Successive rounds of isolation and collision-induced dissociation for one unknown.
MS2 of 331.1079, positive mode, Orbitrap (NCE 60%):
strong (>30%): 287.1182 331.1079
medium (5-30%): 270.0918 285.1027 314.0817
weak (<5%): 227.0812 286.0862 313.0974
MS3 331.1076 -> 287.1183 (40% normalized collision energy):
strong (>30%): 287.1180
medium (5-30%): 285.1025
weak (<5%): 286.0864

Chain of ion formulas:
C20H15N2O3+ -(CO2)-> C19H15N2O+
Q: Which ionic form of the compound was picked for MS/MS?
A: [M+H]+
Q: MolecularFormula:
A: C20H14N2O3
Q: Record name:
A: Rhodamine 110
Q: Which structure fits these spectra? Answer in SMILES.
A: N=c1ccc2c(-c3ccccc3C(=O)O)c3ccc(N)cc3oc-2c1
